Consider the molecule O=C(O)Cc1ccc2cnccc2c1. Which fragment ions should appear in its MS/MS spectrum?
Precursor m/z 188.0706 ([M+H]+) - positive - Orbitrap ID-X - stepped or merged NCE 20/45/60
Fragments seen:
strong (>30%): 188.070 [C11H10NO2+] 143.073 [C10H9N+]
medium (5-30%): 142.065 [C10H8N+] 144.081 [C10H10N+] 170.060 [C11H8NO+] 115.054
